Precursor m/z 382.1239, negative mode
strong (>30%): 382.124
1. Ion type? [M-H]-
2. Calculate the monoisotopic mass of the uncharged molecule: 383.1315
3. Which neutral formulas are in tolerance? C17H22FN3O4S (-0.9 ppm), C12H23ClFN7O2S (+1.4 ppm), C10H19F2N9O3S (+3.2 ppm), C10H19F6N7S (-3.9 ppm); 62 CHNOPSFCl formulas within 5 ppm
4. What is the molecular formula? C17H22FN3O4S
5. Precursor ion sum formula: C17H21FN3O4S-
6. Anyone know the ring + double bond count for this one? 8
7. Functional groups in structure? sulfonamide; benzene ring; pyrazole; aryl fluoride
8. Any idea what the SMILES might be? CCOc1ccc(S(=O)(=O)Nc2cnn(CC3CCOCC3)c2)cc1F
9. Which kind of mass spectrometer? Orbitrap ID-X
10. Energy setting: NCE 20%
